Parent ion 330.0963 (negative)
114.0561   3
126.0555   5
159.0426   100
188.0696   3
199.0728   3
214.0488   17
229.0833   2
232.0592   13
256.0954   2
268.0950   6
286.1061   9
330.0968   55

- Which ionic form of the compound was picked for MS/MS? [M-H]-
- Give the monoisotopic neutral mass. 331.1031
- State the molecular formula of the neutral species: C15H16F3NO4
- Formula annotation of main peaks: 286.1061 C14H15F3NO2-, 268.0950 C14H13F3NO-, 232.0592 C10H9F3NO2-, 214.0488 C10H7F3NO-, 159.0426 C8H6F3-
- Can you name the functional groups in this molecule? carboxylic acid; amide; benzene ring; trifluoromethyl
- Report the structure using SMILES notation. O=C(O)CN(Cc1ccc(C(F)(F)F)cc1)C(=O)C1CCOC1
- MS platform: Bruker timsTOF Pro 2
- Energy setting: 20 eV
- Collision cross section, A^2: 176.9
